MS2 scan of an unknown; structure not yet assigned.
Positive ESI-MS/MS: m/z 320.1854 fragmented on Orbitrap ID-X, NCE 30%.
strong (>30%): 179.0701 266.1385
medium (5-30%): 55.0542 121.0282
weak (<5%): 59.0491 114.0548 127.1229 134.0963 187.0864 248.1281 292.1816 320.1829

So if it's [M+H]+, the molecule itself is 320.1854 - 1.0073 = 319.1781 Da.
The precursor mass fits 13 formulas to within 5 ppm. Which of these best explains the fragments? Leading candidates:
C16H27F2NOS -0.1 ppm, 82%
C18H25NO4 -0.7 ppm, 97%
C9H24F3N7S +4.8 ppm, 59%
C18H25NO4 explains m/z 121.0282 as C7H5O2+, a fragment for which C16H27F2NOS has no subformula.
The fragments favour C18H25NO4 (-0.7 ppm; RDBE 7).
Candidate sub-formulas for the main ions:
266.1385 C14H20NO4+, loss of C4H6
179.0701 C10H11O3+, loss of C8H15NO
121.0282 C7H5O2+, loss of C11H21NO2
59.0491 C3H7O+, loss of C15H19NO3
55.0542 C4H7+, loss of C14H19NO4
Structural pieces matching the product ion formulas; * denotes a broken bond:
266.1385 *OC1CCN(C(=O)c2ccc(OCCOC)cc2)C1
179.0701 *C(=O)c1ccc(OCCOC)cc1
121.0282 *Oc1ccc(C(*)=O)cc1
59.0491 *CCOC
The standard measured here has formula C18H25NO4 and structure COCCOc1ccc(C(=O)N2CCC(OCC3CC3)C2)cc1.
